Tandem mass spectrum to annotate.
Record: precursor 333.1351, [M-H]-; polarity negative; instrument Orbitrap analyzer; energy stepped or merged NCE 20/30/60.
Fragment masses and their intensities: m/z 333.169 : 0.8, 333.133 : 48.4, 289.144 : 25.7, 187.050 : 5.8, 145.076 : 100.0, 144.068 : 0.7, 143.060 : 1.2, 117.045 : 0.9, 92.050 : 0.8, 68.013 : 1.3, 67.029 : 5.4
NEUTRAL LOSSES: CO2 (carbon dioxide) to 289.144
FORMULA: C19H18N4O2
SMILES: Cc1cc(C)cc(Nc2nccc(Nc3ccc(C(=O)O)cc3)n2)c1
